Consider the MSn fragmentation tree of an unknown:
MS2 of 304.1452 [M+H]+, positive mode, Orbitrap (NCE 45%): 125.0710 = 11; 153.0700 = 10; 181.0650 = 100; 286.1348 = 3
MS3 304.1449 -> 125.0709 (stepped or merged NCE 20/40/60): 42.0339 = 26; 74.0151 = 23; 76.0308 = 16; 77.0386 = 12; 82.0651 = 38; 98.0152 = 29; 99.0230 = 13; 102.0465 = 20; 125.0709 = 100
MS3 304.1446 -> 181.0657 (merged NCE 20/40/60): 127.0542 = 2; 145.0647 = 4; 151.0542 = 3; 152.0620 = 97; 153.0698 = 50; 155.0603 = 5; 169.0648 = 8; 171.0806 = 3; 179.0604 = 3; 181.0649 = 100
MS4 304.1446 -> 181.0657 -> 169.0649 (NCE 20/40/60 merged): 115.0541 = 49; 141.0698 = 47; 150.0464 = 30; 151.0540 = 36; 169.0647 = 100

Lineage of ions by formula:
C19H18N3O+ -(C6H9N3)-> C13H9O+ -(C)-> C12H9O+
Determine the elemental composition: C19H17N3O. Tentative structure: Cc1cc(C)nc(NC(=O)c2ccc(-c3ccccc3)cc2)n1.
